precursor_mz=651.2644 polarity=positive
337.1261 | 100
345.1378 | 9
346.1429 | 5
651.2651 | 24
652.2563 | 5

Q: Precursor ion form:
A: [2M+Na]+
Q: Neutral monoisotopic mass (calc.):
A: 314.1379
Q: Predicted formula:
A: C16H18N4O3
Q: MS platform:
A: Bruker timsTOF Pro 2
Q: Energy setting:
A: 20 eV
Q: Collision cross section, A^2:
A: 258.2
